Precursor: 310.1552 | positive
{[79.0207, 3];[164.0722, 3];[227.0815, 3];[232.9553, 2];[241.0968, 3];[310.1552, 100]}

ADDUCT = [M+H]+
CANDIDATE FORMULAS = C18H19N3O2 (+0.6 ppm), C8H17F2N9O2 (+1.9 ppm), C13H22F3N3S (-2.4 ppm), C15H20FN3O3 (-3.1 ppm), C16H24NO3P (-4.7 ppm); 14 CHNOPSFCl formulas within 5 ppm
FORMULA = C18H19N3O2
PRECURSOR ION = C18H20N3O2+
GROUPS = phenol; benzene ring; imidazole
SMILES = CCOc1ccc(C=Nc2nc3ccccc3n2CC)c(O)c1
INSTRUMENT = Orbitrap ID-X
COLLISION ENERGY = NCE 20%
